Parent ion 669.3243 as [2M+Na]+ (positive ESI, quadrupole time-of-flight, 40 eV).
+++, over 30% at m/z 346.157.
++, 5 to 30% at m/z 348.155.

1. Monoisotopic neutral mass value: 323.1667
2. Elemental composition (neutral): C16H25N3O2S
